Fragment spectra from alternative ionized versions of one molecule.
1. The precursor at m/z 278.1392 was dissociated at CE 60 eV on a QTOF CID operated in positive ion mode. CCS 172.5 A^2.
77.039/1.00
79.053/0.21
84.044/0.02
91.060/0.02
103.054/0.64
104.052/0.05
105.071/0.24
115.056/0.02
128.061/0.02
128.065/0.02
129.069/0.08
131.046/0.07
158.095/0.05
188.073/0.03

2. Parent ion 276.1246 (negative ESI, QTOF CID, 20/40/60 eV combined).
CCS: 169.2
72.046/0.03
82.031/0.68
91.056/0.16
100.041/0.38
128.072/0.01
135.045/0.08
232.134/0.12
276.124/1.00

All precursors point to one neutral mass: 277.1319 from 278.1392 as [M+H]+; 277.1319 from 276.1246 as [M-H]-.
FORMULA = C15H19NO4
FRAGMENTS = from the [M+H]+ precursor, 188.073 C11H10NO2+, 105.071 C8H9+, 103.054 C8H7+, 77.039 C6H5+
SMILES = c1(C(=O)O)ccc(CCNC(=O)C2CC2OCC)cc1
NAME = 4-{2-[(2-ethoxycyclopropyl)formamido]ethyl}benzoic acid
